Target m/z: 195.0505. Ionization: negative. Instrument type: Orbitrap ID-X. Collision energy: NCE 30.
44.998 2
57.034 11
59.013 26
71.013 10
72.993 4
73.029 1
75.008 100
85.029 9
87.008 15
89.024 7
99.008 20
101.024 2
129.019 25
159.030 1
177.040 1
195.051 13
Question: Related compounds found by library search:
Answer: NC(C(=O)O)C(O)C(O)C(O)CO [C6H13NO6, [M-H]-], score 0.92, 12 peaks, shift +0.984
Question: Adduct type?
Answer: [M-H]-
Question: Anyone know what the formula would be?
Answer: C6H12O7
Question: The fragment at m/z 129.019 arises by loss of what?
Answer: CH6O3
Question: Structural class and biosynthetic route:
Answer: Carbohydrates; Saccharides
Question: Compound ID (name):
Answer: gluconic acid
Question: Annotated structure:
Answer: O=C(O)C(O)C(O)C(O)C(O)CO
Question: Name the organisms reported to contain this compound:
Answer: Escherichia coli, Arabidopsis thaliana, Vicia faba, Penicillium expansum and 4 more
